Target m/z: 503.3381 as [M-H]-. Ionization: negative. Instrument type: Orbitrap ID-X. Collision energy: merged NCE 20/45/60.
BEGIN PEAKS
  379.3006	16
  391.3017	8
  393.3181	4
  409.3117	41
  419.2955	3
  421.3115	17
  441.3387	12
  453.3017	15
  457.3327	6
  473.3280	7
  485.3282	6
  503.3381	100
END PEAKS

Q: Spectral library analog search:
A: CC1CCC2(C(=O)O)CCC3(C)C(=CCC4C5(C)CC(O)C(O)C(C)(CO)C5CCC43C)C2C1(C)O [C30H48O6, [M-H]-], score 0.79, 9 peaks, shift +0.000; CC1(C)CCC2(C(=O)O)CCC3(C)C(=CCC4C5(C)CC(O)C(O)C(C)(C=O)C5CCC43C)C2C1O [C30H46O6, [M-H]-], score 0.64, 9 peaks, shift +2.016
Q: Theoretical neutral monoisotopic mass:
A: 504.3451
Q: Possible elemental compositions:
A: C30H48O6 (+0.6 ppm), C29H43F3N4 (+2.8 ppm), C25H48F4O5 (+3.2 ppm), C26H47F3N4S (-3.9 ppm), C25H50Cl2N6 (-4.0 ppm); 36 CHNOPSFCl formulas within 5 ppm
Q: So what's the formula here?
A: C30H48O6
Q: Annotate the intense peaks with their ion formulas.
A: 473.3280 C29H45O5-, 457.3327 C29H45O4-, 453.3017 C29H41O4-, 441.3387 C29H45O3-, 421.3115 C29H41O2-, 409.3117 C28H41O2-, 391.3017 C28H39O-, 379.3006 C27H39O-
Q: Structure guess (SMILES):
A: OC(=O)C12CCC(C)(C)C(O)C1C1=CCC3C4(C)CC(O)C(O)C(C)(CO)C4CCC3(C)C1(C)CC2
Q: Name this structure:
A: arjungenin
Q: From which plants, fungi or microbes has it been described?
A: Vochysia divergens, Terminalia engleri, Terminalia chebula and others
